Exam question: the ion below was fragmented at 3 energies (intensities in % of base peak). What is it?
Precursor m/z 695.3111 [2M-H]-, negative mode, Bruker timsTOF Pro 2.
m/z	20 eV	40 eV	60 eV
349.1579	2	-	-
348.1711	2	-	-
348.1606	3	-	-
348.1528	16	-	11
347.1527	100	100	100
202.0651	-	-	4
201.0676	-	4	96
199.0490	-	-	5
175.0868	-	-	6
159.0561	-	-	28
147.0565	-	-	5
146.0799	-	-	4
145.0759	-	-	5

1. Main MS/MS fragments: 347.1527 C20H19N4O2-, 201.0676 C11H9N2O2-, 159.0561 C9H7N2O-
2. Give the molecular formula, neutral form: C20H20N4O2
3. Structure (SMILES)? Cc1[nH]c(=O)c(C#N)c(C)c1CCC(=O)Nc1ccc2ccn(C)c2c1
